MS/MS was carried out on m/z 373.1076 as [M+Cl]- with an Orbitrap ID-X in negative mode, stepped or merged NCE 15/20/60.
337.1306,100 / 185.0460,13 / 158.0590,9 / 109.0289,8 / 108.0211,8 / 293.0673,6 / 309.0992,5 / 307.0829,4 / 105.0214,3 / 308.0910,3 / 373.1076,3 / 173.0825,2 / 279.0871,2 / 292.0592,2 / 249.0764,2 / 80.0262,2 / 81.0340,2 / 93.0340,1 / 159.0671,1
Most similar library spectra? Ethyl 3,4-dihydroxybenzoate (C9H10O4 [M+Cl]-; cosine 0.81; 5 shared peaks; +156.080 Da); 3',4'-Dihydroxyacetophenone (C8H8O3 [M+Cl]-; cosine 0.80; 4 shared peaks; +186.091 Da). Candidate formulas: C18H18N4O3 (+0.9 ppm), C13H21F3N4OS (-1.8 ppm), C15H25ClF2N2S (-3.9 ppm), C17H23ClN2O3 (-4.5 ppm); 27 CHNOPSFCl formulas within 5 ppm. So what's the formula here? C18H18N4O3. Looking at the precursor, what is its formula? C18H18ClN4O3-. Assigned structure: CCOc1ccc(C(=O)Nc2cccc(-c3ncn[nH]3)c2)cc1OC.
